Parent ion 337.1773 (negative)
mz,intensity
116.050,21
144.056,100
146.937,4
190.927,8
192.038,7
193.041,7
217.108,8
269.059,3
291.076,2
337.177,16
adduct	[M-H]-
formula	C18H22N6O
smiles	c1(C)c(C(=O)NCCn2cc(-c3ccccc3)nn2)cnn1C(C)C
instrument	Orbitrap ID-X
collision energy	15% (normalized)
